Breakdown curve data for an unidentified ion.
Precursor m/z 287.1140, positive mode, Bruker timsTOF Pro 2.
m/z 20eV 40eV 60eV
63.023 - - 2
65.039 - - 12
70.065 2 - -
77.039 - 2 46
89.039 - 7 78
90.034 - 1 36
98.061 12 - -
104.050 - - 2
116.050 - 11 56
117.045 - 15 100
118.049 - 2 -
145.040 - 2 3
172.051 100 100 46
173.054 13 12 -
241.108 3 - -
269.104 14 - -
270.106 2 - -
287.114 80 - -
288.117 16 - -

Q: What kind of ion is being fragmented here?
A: [M+H]+
Q: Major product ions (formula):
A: 269.104 C14H13N4O2+; 172.051 C9H6N3O+; 98.061 C5H8NO+; 77.039 C6H5+; 65.039 C5H5+
Q: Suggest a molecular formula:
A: C14H14N4O3
Q: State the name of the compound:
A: 1-(2-phenyl-2H-1,2,3-triazole-4-carbonyl)pyrrolidine-3-carboxylic acid
Q: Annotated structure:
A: O=C(O)C1CCN(C(=O)c2cnn(-c3ccccc3)n2)C1
